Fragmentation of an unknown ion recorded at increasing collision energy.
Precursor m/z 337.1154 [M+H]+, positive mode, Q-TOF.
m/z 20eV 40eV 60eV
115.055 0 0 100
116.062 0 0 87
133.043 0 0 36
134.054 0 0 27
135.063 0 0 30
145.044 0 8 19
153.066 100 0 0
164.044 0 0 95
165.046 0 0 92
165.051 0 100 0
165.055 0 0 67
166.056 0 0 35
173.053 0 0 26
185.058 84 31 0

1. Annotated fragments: 185.058 C10H8F3+, 165.051 C10H7F2+, 153.066 C7H9N2O2+, 145.044 C10H6F+, 116.062 C9H8+
2. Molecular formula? C17H15F3N2O2
3. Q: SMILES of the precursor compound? c1c(C2CC2)noc1C(=O)NC1(C(F)(F)F)CCc2ccccc21
